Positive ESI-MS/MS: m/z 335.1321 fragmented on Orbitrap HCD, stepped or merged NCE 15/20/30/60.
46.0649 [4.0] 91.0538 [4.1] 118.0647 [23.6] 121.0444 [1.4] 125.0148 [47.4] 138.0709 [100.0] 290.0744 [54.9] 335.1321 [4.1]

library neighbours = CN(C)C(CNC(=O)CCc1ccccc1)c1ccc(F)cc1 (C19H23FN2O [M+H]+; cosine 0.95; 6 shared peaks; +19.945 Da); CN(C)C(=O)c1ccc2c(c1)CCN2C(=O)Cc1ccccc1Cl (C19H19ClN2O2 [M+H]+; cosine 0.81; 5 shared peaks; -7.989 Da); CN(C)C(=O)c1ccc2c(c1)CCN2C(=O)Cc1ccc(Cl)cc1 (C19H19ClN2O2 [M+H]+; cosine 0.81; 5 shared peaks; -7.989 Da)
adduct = [M+H]+
candidate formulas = C18H20ClFN2O (0.0 ppm), C11H14N10O3 (-0.6 ppm), C11H22N6O2S2 (+0.8 ppm), C16H16F2N4O2 (+2.1 ppm), C16H25ClFO2P (-4.9 ppm); 33 CHNOPSFCl formulas within 5 ppm
formula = C18H20ClFN2O
precursor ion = C18H21ClFN2O+
fragments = 290.0744 C16H14ClFNO+, 138.0709 C8H9FN+, 118.0647 C8H8N+
diagnostic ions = 91.0538 = benzyl/tropylium
smiles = CN(C)C(CNC(=O)Cc1ccc(Cl)cc1)c1ccc(F)cc1
